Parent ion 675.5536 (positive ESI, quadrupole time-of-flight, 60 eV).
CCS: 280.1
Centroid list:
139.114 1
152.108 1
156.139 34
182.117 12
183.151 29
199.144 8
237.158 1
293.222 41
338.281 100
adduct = [2M+H]+
formula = C19H35N3O2
fragments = 338.281 C19H36N3O2+, 293.222 C17H29N2O2+, 199.144 C10H19N2O2+, 183.151 C10H19N2O+, 182.117 C10H16NO2+, 156.139 C9H18NO+
smiles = CN(C)CC1CCC(NC(=O)N2CCC3(CCOCC3)CC2)CC1
